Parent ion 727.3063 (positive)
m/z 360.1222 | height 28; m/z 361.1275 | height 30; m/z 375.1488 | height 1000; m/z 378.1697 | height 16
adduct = [2M+Na]+
formula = C21H21FN2O2
instrument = Bruker timsTOF Pro 2
collision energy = 20/40/60 eV combined
ccs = 291.2
